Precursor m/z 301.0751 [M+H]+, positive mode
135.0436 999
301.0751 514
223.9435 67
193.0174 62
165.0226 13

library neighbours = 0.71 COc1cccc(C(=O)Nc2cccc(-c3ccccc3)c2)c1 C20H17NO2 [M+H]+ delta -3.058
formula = C14H12N4O2S
fragments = 193.0174 C7H5N4OS+, 135.0436 C8H7O2+
smiles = COc1ccc(C(=O)CSc2ncnc3nc[nH]c23)cc1
instrument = Orbitrap ID-X
collision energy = NCE 15
